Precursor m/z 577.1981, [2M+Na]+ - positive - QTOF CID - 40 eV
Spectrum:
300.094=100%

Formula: C11H14F3N3O2
